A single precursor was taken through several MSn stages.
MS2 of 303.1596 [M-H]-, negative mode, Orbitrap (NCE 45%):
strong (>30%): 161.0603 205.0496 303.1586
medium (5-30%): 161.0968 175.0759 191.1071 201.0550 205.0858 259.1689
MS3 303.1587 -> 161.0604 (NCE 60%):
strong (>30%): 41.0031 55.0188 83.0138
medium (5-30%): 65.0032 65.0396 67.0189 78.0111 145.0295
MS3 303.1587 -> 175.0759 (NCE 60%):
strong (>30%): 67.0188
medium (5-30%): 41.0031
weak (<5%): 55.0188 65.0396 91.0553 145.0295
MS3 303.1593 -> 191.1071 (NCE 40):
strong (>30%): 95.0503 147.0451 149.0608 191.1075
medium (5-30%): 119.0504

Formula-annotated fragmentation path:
C18H23O4- -(C8H14O2)-> C10H9O2-
C18H23O4- -(C7H12O2)-> C11H11O2-
C18H23O4- -(C6H8O2)-> C12H15O2-
FORMULA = C18H24O4
NP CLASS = Shikimates and Phenylpropanoids; Coumarins; Isocoumarins
SMILES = CC=CCCC1Cc2cc(O)c(CCCC)c(O)c2C(=O)O1
NAME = (R)-7-butyl-6,8-dihydroxy-3-[(3E)-pent-3-en-1-yl]-3,4-dihydroisochromen-1-one
